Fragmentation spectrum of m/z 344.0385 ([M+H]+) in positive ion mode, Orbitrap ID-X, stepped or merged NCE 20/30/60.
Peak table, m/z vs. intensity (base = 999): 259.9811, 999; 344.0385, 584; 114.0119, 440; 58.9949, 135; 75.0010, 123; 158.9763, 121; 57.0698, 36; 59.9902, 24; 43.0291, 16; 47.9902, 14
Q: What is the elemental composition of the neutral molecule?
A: C14H15Cl2N3OS
Q: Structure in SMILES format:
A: Clc1ccc(Cc2nnc(NC(=O)CCCC)s2)c(Cl)c1
